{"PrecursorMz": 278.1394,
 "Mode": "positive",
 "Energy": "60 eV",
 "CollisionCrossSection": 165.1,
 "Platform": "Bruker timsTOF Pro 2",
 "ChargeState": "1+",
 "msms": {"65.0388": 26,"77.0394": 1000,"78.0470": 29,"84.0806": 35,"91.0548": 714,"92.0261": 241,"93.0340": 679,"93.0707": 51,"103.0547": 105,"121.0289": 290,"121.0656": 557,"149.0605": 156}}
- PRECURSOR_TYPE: [M+H]+
- Identify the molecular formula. C15H19NO4
- SMILES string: CCOc1cccc(C(=O)N2CCC(C)(C(=O)O)C2)c1
